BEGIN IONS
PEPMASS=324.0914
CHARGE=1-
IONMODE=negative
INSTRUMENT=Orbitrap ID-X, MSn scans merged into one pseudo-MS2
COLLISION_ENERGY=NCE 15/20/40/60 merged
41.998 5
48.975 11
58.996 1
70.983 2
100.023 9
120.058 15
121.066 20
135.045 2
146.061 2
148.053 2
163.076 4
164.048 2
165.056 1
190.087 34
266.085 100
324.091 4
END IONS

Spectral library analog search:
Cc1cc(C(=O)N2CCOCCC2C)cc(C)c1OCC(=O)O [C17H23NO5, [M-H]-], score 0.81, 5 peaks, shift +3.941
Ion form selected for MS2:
[M-H]-
Computed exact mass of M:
325.0984
Formula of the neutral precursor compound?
C15H19NO5S
Which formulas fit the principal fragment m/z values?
266.085 C13H16NO3S-, 190.087 C11H12NO2-, 121.066 C8H9O-
What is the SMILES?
Cc1cc(C(=O)N2CC[S+]([O-])CC2)cc(C)c1OCC(=O)O
